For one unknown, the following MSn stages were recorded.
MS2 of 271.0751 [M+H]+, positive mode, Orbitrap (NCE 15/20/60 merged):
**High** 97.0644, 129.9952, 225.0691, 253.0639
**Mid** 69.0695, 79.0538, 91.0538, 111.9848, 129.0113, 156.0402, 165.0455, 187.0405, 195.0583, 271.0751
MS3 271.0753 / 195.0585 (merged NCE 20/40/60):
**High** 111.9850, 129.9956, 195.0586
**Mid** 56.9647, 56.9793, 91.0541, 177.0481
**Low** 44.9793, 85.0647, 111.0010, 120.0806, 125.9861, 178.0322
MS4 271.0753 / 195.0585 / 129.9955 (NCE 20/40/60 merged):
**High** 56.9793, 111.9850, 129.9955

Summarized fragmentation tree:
C11H15N2O4S+, minus C2H4O3 gives C9H11N2OS+
FORMULA: C11H14N2O4S
SMILES: O=C(NCC1(C(=O)O)CCOCC1)c1cscn1
